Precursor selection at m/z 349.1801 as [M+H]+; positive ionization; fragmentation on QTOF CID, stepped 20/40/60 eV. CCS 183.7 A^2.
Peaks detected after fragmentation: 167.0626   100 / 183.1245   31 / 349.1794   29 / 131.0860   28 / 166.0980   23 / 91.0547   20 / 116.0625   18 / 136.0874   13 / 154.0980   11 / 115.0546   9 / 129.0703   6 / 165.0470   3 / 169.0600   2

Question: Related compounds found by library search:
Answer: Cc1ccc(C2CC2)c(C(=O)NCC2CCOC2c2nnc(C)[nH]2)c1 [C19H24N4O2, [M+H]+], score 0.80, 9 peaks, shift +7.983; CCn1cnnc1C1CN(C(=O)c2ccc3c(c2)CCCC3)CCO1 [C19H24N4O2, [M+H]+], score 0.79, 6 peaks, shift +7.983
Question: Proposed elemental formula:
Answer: C18H25ClN4O
Question: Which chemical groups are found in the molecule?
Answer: secondary amine; benzene ring; aryl chloride
Question: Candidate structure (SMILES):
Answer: Cc1nnc(C2OCCC2CNC(C)c2cc(C)c(C)cc2Cl)[nH]1
